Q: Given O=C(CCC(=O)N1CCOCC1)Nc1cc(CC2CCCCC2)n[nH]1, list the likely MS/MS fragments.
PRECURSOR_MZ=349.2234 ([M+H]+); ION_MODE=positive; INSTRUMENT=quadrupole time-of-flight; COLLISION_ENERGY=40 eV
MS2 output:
large | 170.082 [C8H12NO3+]
medium | 114.055 [C5H8NO2+] 142.087 [C7H12NO2+] 216.150 [C13H18N3+] 234.160 [C13H20N3O+] 262.155 [C14H20N3O2+]
small | 88.076 [C4H10NO+]
Ion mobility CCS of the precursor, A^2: 196.4
